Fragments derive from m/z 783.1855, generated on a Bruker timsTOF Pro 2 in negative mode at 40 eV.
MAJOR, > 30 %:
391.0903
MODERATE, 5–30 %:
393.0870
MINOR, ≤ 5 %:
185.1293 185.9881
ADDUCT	[2M-H]-
FORMULA	C16H22ClFN2O4S
PRECURSOR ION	C32H43Cl2F2N4O8S2-
NAME	2-({1-[(3-chloro-4-fluorophenyl)methanesulfonyl]piperidin-4-yl}(ethyl)amino)acetic acid
SMILES	CCN(CC(=O)O)C1CCN(S(=O)(=O)Cc2ccc(F)c(Cl)c2)CC1
